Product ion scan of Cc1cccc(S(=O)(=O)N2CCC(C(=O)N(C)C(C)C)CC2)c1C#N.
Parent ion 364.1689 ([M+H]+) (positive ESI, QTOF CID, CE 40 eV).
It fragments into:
- tall [30-100%]: 74.097 [C4H12N+] / 82.065 [C5H8N+] / 116.050 [C8H6N+] / 128.107 [C7H14NO+] / 180.012 [C8H6NO2S+] / 197.039 / 209.039 / 263.086 [C13H15N2O2S+]
- medium [5-30%]: 70.065 [C4H8N+] / 72.081 [C4H10N+] / 83.073 [C5H9N+] / 98.060 [C5H8NO+] / 144.056 / 171.092 / 235.053 [C11H11N2O2S+] / 265.083
